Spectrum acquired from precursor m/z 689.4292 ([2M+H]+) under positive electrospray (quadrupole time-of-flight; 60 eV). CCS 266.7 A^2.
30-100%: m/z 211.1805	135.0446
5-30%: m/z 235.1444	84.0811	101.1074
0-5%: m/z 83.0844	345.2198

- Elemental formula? C20H28N2O3
- Major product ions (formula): 235.1444 C13H19N2O2+; 211.1805 C12H23N2O+; 135.0446 C8H7O2+; 101.1074 C5H13N2+; 84.0811 C5H10N+
- Structural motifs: amide, phenol, benzene ring, piperidine
- Any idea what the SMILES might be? Cc1ccc(O)c(C(=O)N2CCC(NC(=O)C3CCCCC3)CC2)c1
- Name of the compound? N-[1-(2-hydroxy-5-methylbenzoyl)piperidin-4-yl]cyclohexanecarboxamide
